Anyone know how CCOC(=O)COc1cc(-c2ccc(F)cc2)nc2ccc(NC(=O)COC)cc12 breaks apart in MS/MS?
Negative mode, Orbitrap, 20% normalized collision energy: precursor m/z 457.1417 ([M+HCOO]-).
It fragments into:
# Abundant
411.136
# Less abundant
279.057 324.092
